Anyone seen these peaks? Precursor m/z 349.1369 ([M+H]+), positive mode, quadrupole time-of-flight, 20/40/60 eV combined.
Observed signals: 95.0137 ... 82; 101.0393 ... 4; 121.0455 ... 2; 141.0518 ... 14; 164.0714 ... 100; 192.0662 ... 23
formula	C18H18F2N2O3
groups	amide, benzene ring, pyrrolidine, furan, aryl fluoride
smiles	CC(NC(=O)C1CCCN1C(=O)c1ccco1)c1ccc(F)c(F)c1
